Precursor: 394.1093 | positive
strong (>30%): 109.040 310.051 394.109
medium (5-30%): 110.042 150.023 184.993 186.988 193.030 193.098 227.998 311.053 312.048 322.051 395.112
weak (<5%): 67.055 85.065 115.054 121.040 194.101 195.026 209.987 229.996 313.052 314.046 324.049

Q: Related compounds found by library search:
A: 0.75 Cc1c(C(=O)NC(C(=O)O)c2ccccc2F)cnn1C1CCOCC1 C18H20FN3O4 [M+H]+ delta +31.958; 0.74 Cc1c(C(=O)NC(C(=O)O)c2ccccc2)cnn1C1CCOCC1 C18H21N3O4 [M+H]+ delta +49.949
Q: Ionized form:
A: [M+H]+
Q: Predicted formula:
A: C19H21Cl2N3O2
Q: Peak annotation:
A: 310.051 C14H14Cl2N3O+; 193.098 C10H13N2O2+; 109.040 C5H5N2O+
Q: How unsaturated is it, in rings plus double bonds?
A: 10
Q: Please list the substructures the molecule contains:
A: amide; benzene ring; pyrazole; aryl chloride
Q: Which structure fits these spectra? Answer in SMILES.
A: Cc1c(C(=O)N2CCc3c(Cl)cc(Cl)cc3C2)cnn1C1CCOCC1
Q: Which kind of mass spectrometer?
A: Bruker timsTOF Pro 2
Q: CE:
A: stepped 20/40/60 eV
Q: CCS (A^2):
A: 198.0
